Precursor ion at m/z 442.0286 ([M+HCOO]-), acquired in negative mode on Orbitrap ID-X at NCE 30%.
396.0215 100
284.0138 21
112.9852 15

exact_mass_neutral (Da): 397.0304. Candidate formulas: C16H10ClF6NO2 (-0.1 ppm), C9H19Cl2FN5O3PS (-0.8 ppm), C22H5F2N3O3 (+1.3 ppm), C15H15Cl2F2NO5 (+2.2 ppm), C12H3F4N9O3 (+2.3 ppm); 102 CHNOPSFCl formulas within 5 ppm. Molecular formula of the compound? C16H10ClF6NO2. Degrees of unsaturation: 9. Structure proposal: O=C(Nc1ccc(C(O)(C(F)(F)F)C(F)(F)F)cc1)c1ccccc1Cl.
